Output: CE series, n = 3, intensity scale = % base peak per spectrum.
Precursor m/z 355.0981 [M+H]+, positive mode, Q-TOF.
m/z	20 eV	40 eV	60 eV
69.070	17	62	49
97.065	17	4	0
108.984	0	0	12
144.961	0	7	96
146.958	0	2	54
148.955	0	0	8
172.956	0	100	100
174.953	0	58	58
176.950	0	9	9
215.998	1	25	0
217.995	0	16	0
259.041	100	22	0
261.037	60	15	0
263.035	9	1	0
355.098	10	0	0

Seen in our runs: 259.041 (C11H13Cl2N2O+) tops the low-energy scan, 172.956 (C7H3Cl2O+) tops the high-energy scan.
fragments	259.041 C11H13Cl2N2O+, 215.998 C9H8Cl2NO+, 172.956 C7H3Cl2O+, 144.961 C6H3Cl2+, 108.984 C6H2Cl+, 97.065 C6H9O+, 69.070 C5H9+
formula	C17H20Cl2N2O2
smiles	O=C(c1cc(Cl)cc(Cl)c1)N1CCN(C(=O)C2CCCC2)CC1
